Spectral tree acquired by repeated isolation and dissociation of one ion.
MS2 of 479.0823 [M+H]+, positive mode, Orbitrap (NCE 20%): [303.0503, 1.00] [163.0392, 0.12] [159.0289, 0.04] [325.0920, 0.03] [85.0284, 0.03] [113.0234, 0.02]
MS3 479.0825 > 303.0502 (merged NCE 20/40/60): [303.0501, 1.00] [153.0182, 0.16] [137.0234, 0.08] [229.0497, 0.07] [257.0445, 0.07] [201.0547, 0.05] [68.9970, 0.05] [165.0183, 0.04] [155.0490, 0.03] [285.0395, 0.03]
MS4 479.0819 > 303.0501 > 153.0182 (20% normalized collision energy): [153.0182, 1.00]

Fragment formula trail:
C21H19O13+ -(C6H8O6)-> C15H11O7+
Which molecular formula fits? C21H18O13. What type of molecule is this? Phenylpropanoids and polyketides > Flavonoids > Flavonoid glycosides. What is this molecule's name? quercetin 3-O-glucuronide. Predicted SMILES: O=C(O)C1OC(Oc2c(-c3ccc(O)c(O)c3)oc3cc(O)cc(O)c3c2=O)C(O)C(O)C1O.
